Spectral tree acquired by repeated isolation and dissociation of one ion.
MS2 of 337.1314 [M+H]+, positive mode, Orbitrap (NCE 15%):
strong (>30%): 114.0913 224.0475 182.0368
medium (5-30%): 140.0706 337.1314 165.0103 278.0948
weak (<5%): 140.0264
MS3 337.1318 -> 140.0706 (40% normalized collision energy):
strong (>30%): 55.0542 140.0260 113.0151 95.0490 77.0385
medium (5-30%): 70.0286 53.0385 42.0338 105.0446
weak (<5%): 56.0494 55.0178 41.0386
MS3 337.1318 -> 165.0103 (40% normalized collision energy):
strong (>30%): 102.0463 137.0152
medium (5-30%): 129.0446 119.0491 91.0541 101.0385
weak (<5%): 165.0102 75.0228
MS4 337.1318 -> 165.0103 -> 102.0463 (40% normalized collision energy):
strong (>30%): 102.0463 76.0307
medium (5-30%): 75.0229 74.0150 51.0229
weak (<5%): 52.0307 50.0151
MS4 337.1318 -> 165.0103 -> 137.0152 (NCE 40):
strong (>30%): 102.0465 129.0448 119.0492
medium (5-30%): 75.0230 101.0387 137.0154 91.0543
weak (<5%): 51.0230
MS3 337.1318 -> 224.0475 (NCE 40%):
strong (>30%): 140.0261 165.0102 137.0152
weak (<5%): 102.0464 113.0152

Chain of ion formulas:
C17H22ClN2O3+ -(C10H12ClNO)-> C7H10NO2+
C17H22ClN2O3+ -(C8H16N2O2)-> C9H6ClO+ -(CClO)-> C8H6+
C17H22ClN2O3+ -(C8H16N2O2)-> C9H6ClO+ -(CO)-> C8H6Cl+
C17H22ClN2O3+ -(C6H11NO)-> C11H11ClNO2+
What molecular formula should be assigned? C17H21ClN2O3
Tentative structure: CC(=O)NC(CC(=O)N1CCOCC12CC2)c1ccc(Cl)cc1
